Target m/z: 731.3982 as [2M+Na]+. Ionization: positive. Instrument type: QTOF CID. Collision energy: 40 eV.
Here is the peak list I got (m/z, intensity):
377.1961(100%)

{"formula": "C20H26N4O2", "rdbe": "10"}
